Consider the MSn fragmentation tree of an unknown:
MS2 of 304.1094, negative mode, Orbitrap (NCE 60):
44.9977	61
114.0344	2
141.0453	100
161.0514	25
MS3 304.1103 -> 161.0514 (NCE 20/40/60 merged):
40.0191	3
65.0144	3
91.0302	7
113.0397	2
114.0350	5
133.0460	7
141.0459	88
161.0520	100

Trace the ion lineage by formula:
C15H15FN3O3- -(C6H9NO3)-> C9H6FN2-
Question: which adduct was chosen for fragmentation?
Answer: [M+HCOO]-
Question: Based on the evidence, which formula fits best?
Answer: C14H14FN3O
Question: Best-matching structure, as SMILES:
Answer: O=C(NCC1CC1)c1cc(-c2ccn[nH]2)ccc1F
